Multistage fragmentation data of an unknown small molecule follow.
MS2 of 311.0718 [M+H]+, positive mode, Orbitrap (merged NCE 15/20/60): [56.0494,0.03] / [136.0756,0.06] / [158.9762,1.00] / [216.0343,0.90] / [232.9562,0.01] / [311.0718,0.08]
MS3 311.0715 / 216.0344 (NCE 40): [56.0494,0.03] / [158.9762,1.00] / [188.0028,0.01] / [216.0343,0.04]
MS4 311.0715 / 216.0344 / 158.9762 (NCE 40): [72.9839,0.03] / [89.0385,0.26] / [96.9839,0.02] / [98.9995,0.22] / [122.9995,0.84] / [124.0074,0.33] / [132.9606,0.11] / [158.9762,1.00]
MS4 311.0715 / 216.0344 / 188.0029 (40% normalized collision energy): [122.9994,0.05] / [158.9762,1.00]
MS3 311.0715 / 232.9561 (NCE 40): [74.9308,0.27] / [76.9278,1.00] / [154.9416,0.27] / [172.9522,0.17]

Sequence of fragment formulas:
C15H17Cl2N2O+, minus C5H5NO gives C10H12Cl2N+, minus C3H7N gives C7H5Cl2+
C15H17Cl2N2O+, minus C5H5NO gives C10H12Cl2N+, minus C2H4 gives C8H8Cl2N+
Formula: C15H16Cl2N2O
Smiles: C(CCOc1ccccn1)NCc1cccc(Cl)c1Cl
